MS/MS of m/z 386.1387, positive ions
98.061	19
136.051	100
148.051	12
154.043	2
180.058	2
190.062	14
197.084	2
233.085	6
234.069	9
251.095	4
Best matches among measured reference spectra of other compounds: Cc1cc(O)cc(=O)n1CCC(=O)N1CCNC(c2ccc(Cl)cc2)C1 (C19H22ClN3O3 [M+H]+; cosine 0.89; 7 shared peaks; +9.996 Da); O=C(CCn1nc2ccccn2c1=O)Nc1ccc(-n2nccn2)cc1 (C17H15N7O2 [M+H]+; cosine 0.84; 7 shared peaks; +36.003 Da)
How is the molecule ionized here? [M+H]+
Formulas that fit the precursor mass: C19H20ClN5O2 (+2.3 ppm), C17H24FN3O2S2 (+5.3 ppm), C16H24ClN5O2S (-6.5 ppm), C25H17F2NO (+9.4 ppm); 113 CHNOPSFCl formulas within 10 ppm
What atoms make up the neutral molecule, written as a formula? C19H20ClN5O2
Suggested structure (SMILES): O=C(CCn1nc2ccccn2c1=O)N1CCNCC1c1cccc(Cl)c1
Annotated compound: 2-{3-[2-(3-chlorophenyl)piperazin-1-yl]-3-oxopropyl}-2H,3H-[1,2,4]triazolo[4,3-a]pyridin-3-one
Instrument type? Bruker timsTOF Pro 2
Energy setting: 40 eV
Collision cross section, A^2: 190.8
